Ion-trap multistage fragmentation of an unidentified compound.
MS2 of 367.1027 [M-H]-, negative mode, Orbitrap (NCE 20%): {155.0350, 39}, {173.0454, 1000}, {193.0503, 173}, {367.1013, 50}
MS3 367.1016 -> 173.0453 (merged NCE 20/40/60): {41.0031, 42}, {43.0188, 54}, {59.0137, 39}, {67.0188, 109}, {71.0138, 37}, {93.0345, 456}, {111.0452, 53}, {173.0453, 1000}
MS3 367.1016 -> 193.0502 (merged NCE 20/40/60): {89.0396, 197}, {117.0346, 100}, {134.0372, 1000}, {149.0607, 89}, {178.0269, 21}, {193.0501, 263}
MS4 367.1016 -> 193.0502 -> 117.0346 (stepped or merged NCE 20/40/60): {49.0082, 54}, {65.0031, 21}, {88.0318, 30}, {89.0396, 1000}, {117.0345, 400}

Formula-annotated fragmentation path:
C17H19O9- -(C10H10O4)-> C7H9O5-
C17H19O9- -(C7H10O5)-> C10H9O4- -(C2H4O3)-> C8H5O-
{"formula": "C17H20O9", "class": "Alcohols and polyols", "name": "4-Feruloylquinic acid", "smiles": "COc1cc(C=CC(=O)OC2C(O)CC(O)(C(=O)O)CC2O)ccc1O", "reported_from": "Coffea canephora, Coffea arabica"}
